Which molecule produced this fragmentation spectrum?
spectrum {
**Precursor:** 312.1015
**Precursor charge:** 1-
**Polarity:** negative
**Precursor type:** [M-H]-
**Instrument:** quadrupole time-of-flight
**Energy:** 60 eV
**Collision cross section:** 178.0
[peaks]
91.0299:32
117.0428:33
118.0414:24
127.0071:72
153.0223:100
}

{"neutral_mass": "313.1094", "fragments": "153.0223 C7H6ClN2-, 127.0071 C5H4ClN2-, 91.0299 C5H3N2-", "formula": "C16H16ClN5", "rdbe": "11", "smiles": "N#Cc1ccc(N2CCC(Nc3ccc(Cl)cn3)CC2)nc1"}
